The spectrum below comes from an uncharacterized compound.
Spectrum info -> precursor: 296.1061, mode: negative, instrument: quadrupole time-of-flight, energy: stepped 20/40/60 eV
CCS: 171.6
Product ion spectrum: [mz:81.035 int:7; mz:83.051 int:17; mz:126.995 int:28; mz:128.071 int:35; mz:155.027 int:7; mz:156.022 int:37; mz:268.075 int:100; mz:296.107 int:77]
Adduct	[M-H]-
Precursor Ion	C15H19ClNO3-
Neutral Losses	C2H4 (ethylene) to 268.075
Formula	C15H20ClNO3
Smiles	C1CCC(O)(C(=O)NCc2ccc(Cl)cc2OCC)C1
Name	N-[(4-chloro-2-ethoxyphenyl)methyl]-1-hydroxycyclopentane-1-carboxamide
